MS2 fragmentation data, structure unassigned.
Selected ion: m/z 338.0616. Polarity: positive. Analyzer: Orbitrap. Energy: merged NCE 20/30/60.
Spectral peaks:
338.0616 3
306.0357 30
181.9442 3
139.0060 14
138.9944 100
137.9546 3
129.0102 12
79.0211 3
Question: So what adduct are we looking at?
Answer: [M+H]+
Question: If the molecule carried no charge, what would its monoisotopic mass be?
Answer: 337.0539
Question: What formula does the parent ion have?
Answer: C16H17ClNO3S+
Question: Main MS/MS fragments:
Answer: 306.0357 C15H13ClNO2S+, 138.9944 C7H4ClO+
Question: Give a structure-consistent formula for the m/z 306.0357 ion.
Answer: C15H13ClNO2S+
Question: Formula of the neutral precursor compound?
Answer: C16H16ClNO3S
Question: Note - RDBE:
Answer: 9
Question: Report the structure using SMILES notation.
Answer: CCc1c(C)sc(NC(=O)c2ccc(Cl)cc2)c1C(=O)OC
